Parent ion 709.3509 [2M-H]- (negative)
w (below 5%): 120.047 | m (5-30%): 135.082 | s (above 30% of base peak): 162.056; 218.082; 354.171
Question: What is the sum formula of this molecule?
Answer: C21H25NO4
Question: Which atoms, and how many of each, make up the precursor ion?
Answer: C42H49N2O8-
Question: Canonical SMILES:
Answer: Cc1ccc(C)c(OCC(O)COc2ccc3c(c2)NC(=O)CC3)c1C
Question: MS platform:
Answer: Bruker timsTOF Pro 2
Question: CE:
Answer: 40 eV
Question: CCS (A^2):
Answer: 263.8
